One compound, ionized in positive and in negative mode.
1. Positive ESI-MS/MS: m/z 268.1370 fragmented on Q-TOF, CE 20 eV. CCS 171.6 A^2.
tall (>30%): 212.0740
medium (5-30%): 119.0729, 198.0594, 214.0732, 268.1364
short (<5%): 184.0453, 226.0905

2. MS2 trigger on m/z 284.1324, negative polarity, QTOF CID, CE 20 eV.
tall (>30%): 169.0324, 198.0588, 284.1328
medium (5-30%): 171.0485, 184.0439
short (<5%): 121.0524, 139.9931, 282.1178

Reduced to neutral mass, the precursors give 285.1403 from 268.1370 as [M+H-H2O]+; 285.1397 from 284.1324 as [M-H]-.
{"formula": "C14H23NO3S", "fragments": "from the [M+H-H2O]+ precursor, 212.0740 C10H14NO2S+; 198.0594 C9H12NO2S+; 119.0729 C8H9N+", "smiles": "CCS(=O)(=O)c1ccc(NCC(O)C(C)(C)C)cc1"}
